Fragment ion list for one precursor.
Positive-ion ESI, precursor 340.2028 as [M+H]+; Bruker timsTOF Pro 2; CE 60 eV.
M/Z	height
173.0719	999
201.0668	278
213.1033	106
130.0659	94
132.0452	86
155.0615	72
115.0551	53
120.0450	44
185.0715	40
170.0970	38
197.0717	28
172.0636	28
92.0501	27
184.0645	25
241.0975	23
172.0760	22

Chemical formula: C20H25N3O2. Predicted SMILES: CCN(CC1CC1)C(=O)CCc1nc2ccccc2c(=O)n1C1CC1. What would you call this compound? 3-(3-cyclopropyl-4-oxo-3,4-dihydroquinazolin-2-yl)-N-(cyclopropylmethyl)-N-ethylpropanamide.
